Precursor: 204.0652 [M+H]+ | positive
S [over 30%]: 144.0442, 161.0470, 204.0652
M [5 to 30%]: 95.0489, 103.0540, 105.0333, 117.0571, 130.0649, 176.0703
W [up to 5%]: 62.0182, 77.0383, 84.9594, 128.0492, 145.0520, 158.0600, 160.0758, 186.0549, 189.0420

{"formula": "C11H9NO3", "neutral_losses": "CO (carbon monoxide) to 176.0703, C2H4O2 (acetic acid) to 144.0442", "smiles": "c1ccccc1-c1cc(CC(=O)O)no1", "instrument": "Orbitrap ID-X", "collision_energy": "merged NCE 20/45/60"}
